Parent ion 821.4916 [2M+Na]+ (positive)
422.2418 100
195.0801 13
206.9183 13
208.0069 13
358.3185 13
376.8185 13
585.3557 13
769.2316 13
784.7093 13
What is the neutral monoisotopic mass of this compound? 399.2522. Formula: C23H33N3O3. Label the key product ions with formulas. 422.2418 C23H33N3NaO3+, 195.0801 C14H11O+. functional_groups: amide, tertiary amine, benzene ring, piperidine. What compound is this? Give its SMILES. C1(C(N)=O)CCN(C(=O)C2CCN(Cc3cccc4c3OC(C)(C)C4)CC2)CC1. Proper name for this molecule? 1-{1-[(2,2-dimethyl-2,3-dihydro-1-benzofuran-7-yl)methyl]piperidine-4-carbonyl}piperidine-4-carboxamide. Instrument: Bruker timsTOF Pro 2. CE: 60 eV. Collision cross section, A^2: 282.3.
